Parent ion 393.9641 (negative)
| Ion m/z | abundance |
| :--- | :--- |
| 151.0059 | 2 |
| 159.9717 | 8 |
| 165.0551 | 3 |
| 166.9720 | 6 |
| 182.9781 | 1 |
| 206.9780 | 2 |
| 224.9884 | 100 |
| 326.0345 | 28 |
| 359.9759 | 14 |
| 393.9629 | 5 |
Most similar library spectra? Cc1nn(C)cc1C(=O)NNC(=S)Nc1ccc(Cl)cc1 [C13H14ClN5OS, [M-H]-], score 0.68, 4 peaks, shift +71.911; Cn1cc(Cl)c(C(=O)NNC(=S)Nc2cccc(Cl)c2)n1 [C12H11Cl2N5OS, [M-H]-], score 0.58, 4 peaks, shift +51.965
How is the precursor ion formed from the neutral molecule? [M-H]-
Chemical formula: C16H11Cl2N3OS2
Interpreted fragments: 166.9720 C8H4ClS-
What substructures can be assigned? amide; aniline nitrogen; benzene ring; thiophene; aryl chloride
Putative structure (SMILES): O=C(NNC(=S)Nc1ccc(Cl)cc1)c1sc2ccccc2c1Cl
Which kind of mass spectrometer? Orbitrap ID-X
Which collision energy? 20% (normalized)
